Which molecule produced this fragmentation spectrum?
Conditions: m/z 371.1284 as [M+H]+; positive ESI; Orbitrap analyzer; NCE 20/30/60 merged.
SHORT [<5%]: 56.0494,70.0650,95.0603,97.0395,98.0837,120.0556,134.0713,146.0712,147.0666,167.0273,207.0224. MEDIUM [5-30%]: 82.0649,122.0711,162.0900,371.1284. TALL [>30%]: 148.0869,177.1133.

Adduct [M+H]+ -> M = 371.1284 - 1.0073 = 370.1211 Da
Mass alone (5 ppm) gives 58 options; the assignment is C17H18N6O2S, error -0.2 ppm, RDBE 12.
Reading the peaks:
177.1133 C9H13N4+, loss of C8H6N2O2S
162.0900 C8H10N4+, loss of C9H9N2O2S
148.0869 C8H10N3+, loss of C9H9N3O2S
122.0711 C6H8N3+, loss of C11H11N3O2S
82.0649 C5H8N+, loss of C12H11N5O2S
Here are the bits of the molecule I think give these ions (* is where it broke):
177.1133 *CN1CCN(c2cnccn2)CC1
162.0900 *N1CCN(c2cnccn2)CC1
148.0869 *CCN(CC*)c1cnccn1
The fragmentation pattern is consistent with O=C(CN1CCN(c2cnccn2)CC1)Nc1nc(-c2ccco2)cs1, formula C17H18N6O2S.
